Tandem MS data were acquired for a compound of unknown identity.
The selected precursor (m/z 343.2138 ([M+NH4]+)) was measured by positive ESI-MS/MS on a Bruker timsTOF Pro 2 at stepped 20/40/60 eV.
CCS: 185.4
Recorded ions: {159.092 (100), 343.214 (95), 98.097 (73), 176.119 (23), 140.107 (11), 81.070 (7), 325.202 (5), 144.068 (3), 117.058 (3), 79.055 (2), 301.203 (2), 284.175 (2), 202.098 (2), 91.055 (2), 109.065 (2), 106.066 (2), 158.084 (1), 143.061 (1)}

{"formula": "C19H23N3O2", "groups": "lactam, tertiary amine, benzene ring, piperidine", "smiles": "CN1CCC2(CCN(Cc3cc(-c4ccccc4)on3)CC2)C1=O", "name": "2-methyl-8-[(5-phenyl-1,2-oxazol-3-yl)methyl]-2,8-diazaspiro[4.5]decan-1-one"}
